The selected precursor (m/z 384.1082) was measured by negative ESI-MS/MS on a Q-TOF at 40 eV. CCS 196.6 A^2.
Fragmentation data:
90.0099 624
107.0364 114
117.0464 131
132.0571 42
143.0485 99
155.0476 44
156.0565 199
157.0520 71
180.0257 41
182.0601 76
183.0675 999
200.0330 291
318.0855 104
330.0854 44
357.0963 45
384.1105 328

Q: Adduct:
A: [M-H]-
Q: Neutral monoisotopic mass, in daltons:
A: 385.1150
Q: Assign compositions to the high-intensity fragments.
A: 200.0330 C9H5F3NO-, 183.0675 C10H7N4-, 156.0565 C9H6N3-, 107.0364 C4H3N4-, 90.0099 C4N3-
Q: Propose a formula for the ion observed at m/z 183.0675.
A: C10H7N4-
Q: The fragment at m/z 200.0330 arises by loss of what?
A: C10H8N4
Q: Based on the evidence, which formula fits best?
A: C19H14F3N5O
Q: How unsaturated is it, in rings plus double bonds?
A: 14
Q: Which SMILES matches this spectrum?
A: Cc1cc(NC(=O)c2ccc(-n3ncc(C#N)c3N)cc2)cc(C(F)(F)F)c1
